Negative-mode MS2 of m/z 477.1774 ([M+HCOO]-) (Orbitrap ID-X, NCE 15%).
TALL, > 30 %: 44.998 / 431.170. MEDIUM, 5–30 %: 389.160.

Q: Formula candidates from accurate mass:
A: C23H28O8 (+1.8 ppm), C18H35Cl2FN2O2S (+2.7 ppm), C18H29ClN4O6 (+3.8 ppm), C20H33Cl2F3O2 (-4.1 ppm); 84 CHNOPSFCl formulas within 5 ppm
Q: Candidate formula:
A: C23H28O8
Q: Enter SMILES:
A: c1cc(C2CC3(C)C(CCC4(C)C(C(=O)OC)CC(OC(C)=O)C(=O)C43)C(=O)O2)co1
Q: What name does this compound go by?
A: Salvinorin A
Q: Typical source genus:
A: Salvia
